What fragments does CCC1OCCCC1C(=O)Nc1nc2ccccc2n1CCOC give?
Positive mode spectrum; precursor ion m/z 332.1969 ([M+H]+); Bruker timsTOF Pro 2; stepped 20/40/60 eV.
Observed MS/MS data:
332.1978|100 "C18H26N3O3+"
192.1138|64 "C10H14N3O+"
218.0931|37 "C11H12N3O2+"
134.0718|14 "C7H8N3+"
160.0876|8 "C9H10N3+"
160.0510|6 "C8H6N3O+"
113.0965|5 "C7H13O+"
71.0495|4 "C4H7O+"
119.0609|3 "C7H7N2+"
CCS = 176.0
